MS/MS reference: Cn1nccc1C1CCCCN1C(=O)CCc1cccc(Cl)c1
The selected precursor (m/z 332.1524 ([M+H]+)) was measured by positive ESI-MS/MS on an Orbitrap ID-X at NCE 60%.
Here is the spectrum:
S (> 30 %): 83.0600 [C4H7N2+]; 84.0804 [C5H10N+]
M (5–30 %): 56.0492 [C3H6N+]; 70.0648 [C4H8N+]; 95.0600 [C5H7N2+]; 139.0306 [C8H8Cl+]; 149.1071 [C9H13N2+]
W (≤ 5 %): 42.0337 [C2H4N+]; 67.0539 [C5H7+]; 103.0539 [C8H7+]; 125.0149 [C7H6Cl+]
